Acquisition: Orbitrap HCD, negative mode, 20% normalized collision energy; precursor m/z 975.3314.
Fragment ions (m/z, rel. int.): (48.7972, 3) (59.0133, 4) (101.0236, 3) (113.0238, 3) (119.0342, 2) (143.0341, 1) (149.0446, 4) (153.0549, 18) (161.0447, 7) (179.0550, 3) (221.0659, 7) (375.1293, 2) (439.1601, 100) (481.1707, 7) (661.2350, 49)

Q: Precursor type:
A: [M+HCOO]-
Q: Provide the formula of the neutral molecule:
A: C42H58O23
Q: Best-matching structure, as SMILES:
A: OCC1OC(Oc2ccc(COC(=O)CC(CC(C)C)(OC3OC(COC(C)=O)C(O)C(O)C3O)C(=O)OCc3ccc(OC4OC(CO)C(O)C(O)C4O)cc3)cc2)C(O)C(O)C1O
Q: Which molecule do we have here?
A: Gymnoside III
